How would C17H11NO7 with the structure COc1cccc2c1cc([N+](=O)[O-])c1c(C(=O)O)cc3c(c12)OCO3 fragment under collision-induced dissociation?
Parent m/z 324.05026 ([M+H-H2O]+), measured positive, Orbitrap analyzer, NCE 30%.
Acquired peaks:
strong (>30%): 265.03632
medium (5-30%): 237.04134 280.06045
